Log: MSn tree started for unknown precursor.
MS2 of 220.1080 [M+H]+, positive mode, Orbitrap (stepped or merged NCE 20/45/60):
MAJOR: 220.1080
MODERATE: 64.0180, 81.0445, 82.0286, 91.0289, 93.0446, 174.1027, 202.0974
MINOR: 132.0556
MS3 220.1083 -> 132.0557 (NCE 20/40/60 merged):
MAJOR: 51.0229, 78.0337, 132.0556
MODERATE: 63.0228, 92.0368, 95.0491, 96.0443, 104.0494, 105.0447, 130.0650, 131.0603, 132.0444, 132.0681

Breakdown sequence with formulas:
C11H14N3O2+ -(C4H8O2)-> C7H6N3+
What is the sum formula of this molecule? C11H13N3O2. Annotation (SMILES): CC(C)Cc1nnc2c(C(=O)O)cccn12.
